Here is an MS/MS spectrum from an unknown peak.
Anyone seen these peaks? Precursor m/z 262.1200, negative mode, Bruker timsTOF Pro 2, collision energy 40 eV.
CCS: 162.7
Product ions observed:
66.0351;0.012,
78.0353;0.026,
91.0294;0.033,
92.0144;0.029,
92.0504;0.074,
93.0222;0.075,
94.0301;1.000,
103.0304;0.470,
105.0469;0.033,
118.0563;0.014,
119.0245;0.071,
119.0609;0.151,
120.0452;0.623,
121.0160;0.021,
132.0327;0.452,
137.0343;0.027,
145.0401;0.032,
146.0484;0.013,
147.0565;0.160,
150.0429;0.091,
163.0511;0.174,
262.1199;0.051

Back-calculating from [M-H]-, 262.1200 + 1.0073 yields a neutral mass of 263.1273 Da.
Of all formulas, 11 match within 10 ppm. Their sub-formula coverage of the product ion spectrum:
C13H17N3O3 +1.1 ppm, 100%
C8H18ClN7O +4.3 ppm, 56%
C7H18N7O2P +5.0 ppm, 84%
C11H22NO4P -5.2 ppm, 57%
C11H14FN7 -8.3 ppm, 56%
Final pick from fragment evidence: C13H17N3O3, at +1.1 ppm, RDBE 7.
Main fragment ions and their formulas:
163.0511 C8H7N2O2-, loss of C5H9NO
150.0429 C7H6N2O2-, loss of C6H10NO
147.0565 C8H7N2O-, loss of C5H9NO2
132.0327 C7H4N2O-, loss of C6H12NO2
119.0609 C7H7N2-, loss of C6H9NO3
103.0304 C6H3N2-, loss of C7H13NO3
94.0301 C5H4NO-, loss of C8H12N2O2
93.0222 C5H3NO-, loss of C8H13N2O2
92.0504 C6H6N-, loss of C7H10N2O3
Spectrum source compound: CC(NC(=O)c1cccnc1O)C(=O)N1CCCC1, C13H17N3O3.
Chiral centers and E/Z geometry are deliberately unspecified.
